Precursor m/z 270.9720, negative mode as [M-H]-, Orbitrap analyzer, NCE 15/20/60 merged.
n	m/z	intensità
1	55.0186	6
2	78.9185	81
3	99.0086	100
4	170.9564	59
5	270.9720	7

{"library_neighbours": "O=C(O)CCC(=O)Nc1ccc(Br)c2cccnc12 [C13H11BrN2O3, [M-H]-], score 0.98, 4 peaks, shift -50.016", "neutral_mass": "271.9797", "formula": "C9H9BrN2O3", "fragments": "170.9564 C5H4BrN2-; 99.0086 C4H3O3-; 78.9185 Br-; 55.0186 C3H3O-", "diagnostic_ions": "78.9185 = bromide", "class": "N-arylamides", "groups": "carboxylic acid; amide; pyridine; aryl bromide", "smiles": "C(=O)(CCC(=O)O)Nc1ccc(Br)cn1", "name": "Bikinin"}
